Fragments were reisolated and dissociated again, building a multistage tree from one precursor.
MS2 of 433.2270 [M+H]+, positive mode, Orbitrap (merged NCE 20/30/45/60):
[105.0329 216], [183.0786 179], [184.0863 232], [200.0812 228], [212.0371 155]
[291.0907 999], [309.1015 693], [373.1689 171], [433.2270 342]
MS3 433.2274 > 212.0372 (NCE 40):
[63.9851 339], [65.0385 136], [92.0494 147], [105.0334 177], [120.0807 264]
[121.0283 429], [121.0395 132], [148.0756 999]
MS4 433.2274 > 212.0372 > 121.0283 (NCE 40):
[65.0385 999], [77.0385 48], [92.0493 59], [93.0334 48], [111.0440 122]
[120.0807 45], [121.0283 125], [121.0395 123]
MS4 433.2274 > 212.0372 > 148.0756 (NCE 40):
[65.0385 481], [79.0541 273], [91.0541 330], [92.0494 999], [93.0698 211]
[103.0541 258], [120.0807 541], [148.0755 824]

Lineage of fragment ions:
C22H33N4O3S+ -(C13H23N3)-> C9H10NO3S+
Q: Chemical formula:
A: C22H32N4O3S
Q: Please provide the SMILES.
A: CCN(C1CCCCC1)S(=O)(=O)c1ccc(C(=O)Nc2cc(C)nn2C(C)C)cc1
